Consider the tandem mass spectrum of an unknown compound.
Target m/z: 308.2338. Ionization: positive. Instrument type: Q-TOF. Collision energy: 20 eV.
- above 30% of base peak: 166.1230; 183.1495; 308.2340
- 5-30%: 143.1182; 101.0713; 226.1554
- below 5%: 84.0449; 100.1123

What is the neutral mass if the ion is [M+H]+? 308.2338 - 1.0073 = 307.2265 Da.
Within 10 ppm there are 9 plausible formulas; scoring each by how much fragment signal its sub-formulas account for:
C17H29N3O2 +1.8 ppm, 100%
C14H30FN3O3 -1.9 ppm, 10%
C10H26FN9O +6.8 ppm, 51%
Top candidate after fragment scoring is C17H29N3O2 at +1.8 ppm with RDBE 5.
Assign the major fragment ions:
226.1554 C11H20N3O2+, loss of C6H10
183.1495 C10H19N2O+, loss of C7H11NO
166.1230 C10H16NO+, loss of C7H14N2O
143.1182 C7H15N2O+, loss of C10H15NO
101.0713 C4H9N2O+, loss of C13H21NO
In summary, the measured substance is O=C(NC1CCCCC1)NC1CC(=O)N(C2CCCCC2)C1, of composition C17H29N3O2.
